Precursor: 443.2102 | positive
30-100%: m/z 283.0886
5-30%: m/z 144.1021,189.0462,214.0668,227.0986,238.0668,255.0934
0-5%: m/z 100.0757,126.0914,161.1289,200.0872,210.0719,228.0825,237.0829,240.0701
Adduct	[M+H]+
Formula	C23H27FN4O4
Fragments	283.0886 C16H12FN2O2+, 255.0934 C15H12FN2O+, 238.0668 C15H9FNO+, 227.0986 C14H12FN2+, 144.1021 C7H14NO2+
Rdbe	12
Smiles	Cc1[nH]c(C=C2C(=O)Nc3ccc(F)cc32)c(C)c1C(=O)NCC(O)CN1CCOCC1
Instrument	Orbitrap ID-X
Collision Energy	NCE 60
